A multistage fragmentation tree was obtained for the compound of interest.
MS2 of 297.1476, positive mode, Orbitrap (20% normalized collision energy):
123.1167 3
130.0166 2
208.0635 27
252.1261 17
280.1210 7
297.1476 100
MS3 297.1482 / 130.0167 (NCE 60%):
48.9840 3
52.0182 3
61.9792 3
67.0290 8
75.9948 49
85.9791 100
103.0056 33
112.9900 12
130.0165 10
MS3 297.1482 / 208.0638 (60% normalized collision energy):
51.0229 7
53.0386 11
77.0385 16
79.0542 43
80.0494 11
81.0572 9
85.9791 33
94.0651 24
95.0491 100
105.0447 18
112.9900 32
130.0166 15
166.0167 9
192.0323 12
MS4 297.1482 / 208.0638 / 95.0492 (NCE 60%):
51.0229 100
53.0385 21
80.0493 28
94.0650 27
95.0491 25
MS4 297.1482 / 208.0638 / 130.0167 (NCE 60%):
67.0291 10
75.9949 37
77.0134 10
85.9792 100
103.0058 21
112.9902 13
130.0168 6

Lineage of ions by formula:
C14H22ClN4O+, minus C10H17NO gives C4H5ClN3+
C14H22ClN4O+, minus C4H11NO gives C10H11ClN3+, minus C6H6 gives C4H5ClN3+
1. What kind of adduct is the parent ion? [M+H]+
2. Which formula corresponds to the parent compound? C14H21ClN4O
3. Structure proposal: CC(C)(CC1CCCN(c2ncncc2Cl)C1)C(N)=O
